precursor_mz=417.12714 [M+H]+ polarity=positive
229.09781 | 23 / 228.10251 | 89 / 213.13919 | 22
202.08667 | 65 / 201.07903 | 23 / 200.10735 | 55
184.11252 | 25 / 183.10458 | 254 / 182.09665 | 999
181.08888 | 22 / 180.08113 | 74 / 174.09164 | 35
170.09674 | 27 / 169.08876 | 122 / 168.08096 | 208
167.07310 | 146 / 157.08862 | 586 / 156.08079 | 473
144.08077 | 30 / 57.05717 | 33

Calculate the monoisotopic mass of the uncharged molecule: 416.1206. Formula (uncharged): C21H21FN2O4S. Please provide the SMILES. c12ccccc1c(CC(=O)O)c1n2CC(N(C)S(=O)(=O)c2ccc(F)cc2)CC1. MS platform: Orbitrap ID-X. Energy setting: NCE 60.
